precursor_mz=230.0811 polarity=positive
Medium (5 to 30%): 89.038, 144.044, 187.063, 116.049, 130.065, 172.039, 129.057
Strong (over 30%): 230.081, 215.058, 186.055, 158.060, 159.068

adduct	[M+H]+
formula	C13H11NO3
fragments	215.058 C12H9NO3+; 187.063 C11H9NO2+; 186.055 C11H8NO2+; 172.039 C10H6NO2+; 158.060 C10H8NO+
neutral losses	CH3 (a methyl radical) to 215.058
smiles	c12cc(OC)ccc1c(OC)c1ccoc1n2
name	Evolitrine
reported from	Sarcomelicope argyrophylla, Drummondita calida and 12 more
instrument	Orbitrap ID-X, MSn scans merged into one pseudo-MS2
collision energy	NCE 20/40/45/60 merged
